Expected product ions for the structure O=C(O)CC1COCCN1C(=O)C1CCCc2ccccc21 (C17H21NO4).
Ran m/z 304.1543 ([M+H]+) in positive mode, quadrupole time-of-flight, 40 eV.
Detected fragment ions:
above 30% of base peak: 131.086 [C10H11+]
5-30%: 86.061 [C4H8NO+], 91.055 [C7H7+]
below 5%: 116.062 [C9H8+], 129.070 [C10H9+], 146.082 [C6H12NO3+]
